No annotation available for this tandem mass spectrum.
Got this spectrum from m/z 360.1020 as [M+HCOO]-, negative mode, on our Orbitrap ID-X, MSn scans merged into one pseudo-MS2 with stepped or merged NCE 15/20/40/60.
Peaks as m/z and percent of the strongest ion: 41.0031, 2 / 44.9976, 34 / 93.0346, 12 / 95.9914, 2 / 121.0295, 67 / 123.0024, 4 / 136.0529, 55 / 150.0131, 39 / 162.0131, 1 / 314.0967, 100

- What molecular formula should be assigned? C16H17N3O2S
- Contained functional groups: methoxy; benzene ring; thiophene; pyrimidine
- What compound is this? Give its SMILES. COc1ccc(CCNc2ncnc3sccc23)cc1OC
